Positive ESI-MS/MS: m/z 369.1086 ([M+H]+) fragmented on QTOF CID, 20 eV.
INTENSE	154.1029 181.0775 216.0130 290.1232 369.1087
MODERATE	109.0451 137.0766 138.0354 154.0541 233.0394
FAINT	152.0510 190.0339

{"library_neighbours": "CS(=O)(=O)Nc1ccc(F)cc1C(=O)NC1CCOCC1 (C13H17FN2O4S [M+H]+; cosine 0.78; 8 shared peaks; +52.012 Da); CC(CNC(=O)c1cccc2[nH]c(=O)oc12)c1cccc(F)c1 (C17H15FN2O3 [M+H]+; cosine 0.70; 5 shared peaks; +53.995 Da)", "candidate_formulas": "C17H18F2N2O3S (+1.9 ppm), C16H26ClFO2S2 (-9.1 ppm), C16H17F5O4 (-9.2 ppm), C14H20ClF3N4S (-9.8 ppm); 141 CHNOPSFCl formulas within 10 ppm", "formula": "C17H18F2N2O3S", "smiles": "c1(F)ccc(NS(C)(=O)=O)c(C(=O)NC(C)Cc2ccccc2F)c1"}
